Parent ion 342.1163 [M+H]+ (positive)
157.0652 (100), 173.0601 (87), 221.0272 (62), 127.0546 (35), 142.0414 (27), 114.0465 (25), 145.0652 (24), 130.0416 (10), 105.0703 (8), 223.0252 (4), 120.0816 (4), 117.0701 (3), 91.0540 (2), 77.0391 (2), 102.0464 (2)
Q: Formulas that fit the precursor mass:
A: C19H19NO3S (+1.3 ppm), C14H14F3N5O2 (-2.7 ppm), C10H20ClN5O6 (-3.5 ppm); 70 CHNOPSFCl formulas within 10 ppm
Q: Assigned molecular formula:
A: C19H19NO3S
Q: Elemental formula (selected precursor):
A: C19H20NO3S+
Q: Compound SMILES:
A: COc1ccc(S(=O)(=O)NCCc2ccccc2)c2ccccc12
Q: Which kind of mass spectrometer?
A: Bruker timsTOF Pro 2
Q: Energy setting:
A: 20/40/60 eV combined
Q: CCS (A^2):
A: 172.6
